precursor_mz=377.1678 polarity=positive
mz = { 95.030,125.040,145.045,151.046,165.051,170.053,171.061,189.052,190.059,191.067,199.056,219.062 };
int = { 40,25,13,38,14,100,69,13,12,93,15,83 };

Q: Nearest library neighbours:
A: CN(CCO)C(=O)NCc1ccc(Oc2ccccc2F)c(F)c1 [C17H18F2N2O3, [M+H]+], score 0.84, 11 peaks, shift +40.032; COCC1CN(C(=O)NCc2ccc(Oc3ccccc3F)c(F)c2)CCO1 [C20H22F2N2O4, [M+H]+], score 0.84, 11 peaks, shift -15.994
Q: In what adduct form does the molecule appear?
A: [M+H]+
Q: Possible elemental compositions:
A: C20H22F2N2O3 (+1.8 ppm), C18H24F4N2S (+2.4 ppm), C10H29ClN8OS2 (+2.9 ppm), C11H27F2N6O2PS (-4.4 ppm), C14H23F2N6O2P (+4.5 ppm); 96 CHNOPSFCl formulas within 10 ppm
Q: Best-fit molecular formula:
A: C20H22F2N2O3
Q: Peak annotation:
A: 219.062 C13H9F2O+; 191.067 C12H9F2+; 171.061 C12H8F+; 170.053 C12H7F+; 95.030 C6H4F+
Q: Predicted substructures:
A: urea, benzene ring, morpholine, aryl fluoride
Q: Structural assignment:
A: N1(C(=O)NCc2ccc(Oc3ccccc3F)c(F)c2)CCOCC1CC
Q: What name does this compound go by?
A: 3-ethyl-N-{[3-fluoro-4-(2-fluorophenoxy)phenyl]methyl}morpholine-4-carboxamide
Q: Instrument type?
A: Bruker timsTOF Pro 2
Q: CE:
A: 60 eV
Q: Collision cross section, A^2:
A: 193.2
